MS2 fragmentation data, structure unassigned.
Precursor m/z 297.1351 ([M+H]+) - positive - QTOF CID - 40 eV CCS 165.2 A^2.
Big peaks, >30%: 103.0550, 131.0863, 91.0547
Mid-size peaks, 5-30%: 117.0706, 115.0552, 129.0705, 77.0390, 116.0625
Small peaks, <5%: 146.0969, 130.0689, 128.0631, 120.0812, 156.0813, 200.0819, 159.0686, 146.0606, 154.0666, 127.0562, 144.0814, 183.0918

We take [M+H]+, so the intact neutral weighs 297.1351 - 1.0073 = 296.1278 Da.
Taking C16H16N4O2 from the 29 candidates at 10 ppm (+1.7 ppm error, RDBE 11).
Which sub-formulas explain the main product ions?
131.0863 C10H11+, loss of C6H6N4O2
129.0705 C10H9+, loss of C6H8N4O2
117.0706 C9H9+, loss of C7H8N4O2
115.0552 C9H7+, loss of C7H10N4O2
103.0550 C8H7+, loss of C8H10N4O2
91.0547 C7H7+, loss of C9H10N4O2
77.0390 C6H5+, loss of C10H12N4O2; phenyl
Possible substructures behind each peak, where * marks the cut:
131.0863 *C1(c2ccccc2)CCC1
129.0705 *C1(c2ccccc2)CCC1
77.0390 *c1ccccc1
Record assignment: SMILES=Cc1nc(Cc2noc(C3(c4ccccc4)CCC3)n2)no1; formula=C16H16N4O2
